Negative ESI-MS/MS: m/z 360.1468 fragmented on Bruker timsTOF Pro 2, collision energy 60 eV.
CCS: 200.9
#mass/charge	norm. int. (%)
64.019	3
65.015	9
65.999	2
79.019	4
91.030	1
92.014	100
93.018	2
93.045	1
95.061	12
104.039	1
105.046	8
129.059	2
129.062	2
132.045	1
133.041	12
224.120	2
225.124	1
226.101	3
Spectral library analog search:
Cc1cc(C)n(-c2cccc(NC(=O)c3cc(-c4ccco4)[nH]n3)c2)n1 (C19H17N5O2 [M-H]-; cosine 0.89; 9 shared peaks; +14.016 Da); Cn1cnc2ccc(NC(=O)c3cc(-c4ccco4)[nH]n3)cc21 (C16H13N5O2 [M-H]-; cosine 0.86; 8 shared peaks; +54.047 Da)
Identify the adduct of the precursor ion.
[M-H]-
Theoretical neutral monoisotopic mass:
361.1539
Candidate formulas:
C20H19N5O2 (+0.6 ppm), C11H26Cl2FN7O (-5.3 ppm), C15H17F2N9 (-9.5 ppm); 64 CHNOPSFCl formulas within 10 ppm
Formula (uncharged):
C20H19N5O2
Major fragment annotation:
133.041 C7H5N2O-; 95.061 C5H7N2-; 65.015 C3HN2-
2D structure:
Cc1ncn(Cc2cccc(NC(=O)c3cc(-c4ccco4)[nH]n3)c2)c1C
